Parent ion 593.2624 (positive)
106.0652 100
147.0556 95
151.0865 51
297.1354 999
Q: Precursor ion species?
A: [2M+H]+
Q: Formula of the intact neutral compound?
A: C16H16N4O2
Q: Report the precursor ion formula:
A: C32H33N8O4+
Q: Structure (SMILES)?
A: O=C(CCc1ccncc1)NCc1ccc2[nH]c(=O)[nH]c2c1
Q: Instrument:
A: Bruker timsTOF Pro 2
Q: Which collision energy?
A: 20/40/60 eV combined
Q: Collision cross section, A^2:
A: 232.1
